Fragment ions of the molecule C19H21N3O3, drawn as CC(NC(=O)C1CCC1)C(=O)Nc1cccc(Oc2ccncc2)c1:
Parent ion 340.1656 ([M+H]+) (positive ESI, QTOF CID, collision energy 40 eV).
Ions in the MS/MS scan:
83.0498   0.04; 98.0605   0.03; 126.0921   0.07; 159.0935   0.03; 187.0875   1.00; 213.1033   0.24; 241.0979   0.03; 258.1246   0.11
Ion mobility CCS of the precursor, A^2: 194.9
